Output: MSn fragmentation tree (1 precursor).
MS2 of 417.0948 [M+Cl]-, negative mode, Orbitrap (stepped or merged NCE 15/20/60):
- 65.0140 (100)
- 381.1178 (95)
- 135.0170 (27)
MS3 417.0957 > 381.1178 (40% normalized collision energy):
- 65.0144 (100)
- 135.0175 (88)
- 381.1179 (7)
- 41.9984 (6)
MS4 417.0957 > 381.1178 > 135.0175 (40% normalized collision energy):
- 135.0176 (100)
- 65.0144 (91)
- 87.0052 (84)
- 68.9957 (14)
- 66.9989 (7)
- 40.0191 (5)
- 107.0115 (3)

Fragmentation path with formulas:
C17H17ClF3N4O3- -(ClH)-> C17H16F3N4O3- -(C13H14N2O3)-> C4H2F3N2-
FORMULA: C17H17F3N4O3
SMILES: Cc1c(NC(=O)c2cc(C(F)(F)F)[nH]n2)cccc1C(=O)N1CCOCC1
